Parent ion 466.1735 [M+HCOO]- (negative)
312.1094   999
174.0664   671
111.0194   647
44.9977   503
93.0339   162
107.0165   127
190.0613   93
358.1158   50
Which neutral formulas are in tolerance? C22H23N5O4 (+0.7 ppm), C11H26ClF2N9O4 (-2.7 ppm), C20H28FN5S2 (-4.1 ppm); 68 CHNOPSFCl formulas within 5 ppm. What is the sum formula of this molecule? C22H23N5O4. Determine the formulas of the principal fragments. 312.1094 C15H14N5O3-, 174.0664 C9H8N3O-, 111.0194 C4H3N2O2-, 93.0339 C6H5O-, 44.9977 CHO2-. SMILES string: O=C(NCC(=O)N1CC(n2cc(COc3ccccc3)nn2)C1)OCc1ccccc1. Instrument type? Orbitrap ID-X. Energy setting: 15% (normalized).
